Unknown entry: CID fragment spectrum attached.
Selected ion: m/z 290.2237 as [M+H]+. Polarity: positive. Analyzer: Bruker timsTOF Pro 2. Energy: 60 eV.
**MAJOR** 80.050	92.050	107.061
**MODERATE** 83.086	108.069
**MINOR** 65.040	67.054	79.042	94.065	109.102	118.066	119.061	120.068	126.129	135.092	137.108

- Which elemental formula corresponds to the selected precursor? C17H28N3O+
- Determine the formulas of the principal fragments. 108.069 C6H8N2+, 107.061 C6H7N2+, 92.050 C6H6N+, 83.086 C6H11+, 80.050 C5H6N+
- Elemental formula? C17H27N3O
- Ring/double-bond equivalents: 6
- Substructures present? amide; primary amine; pyridine
- Structure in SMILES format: CCN(Cc1ccncc1)C(=O)C(N)CC1CCCCC1
- Name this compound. 2-amino-3-cyclohexyl-N-ethyl-N-[(pyridin-4-yl)methyl]propanamide
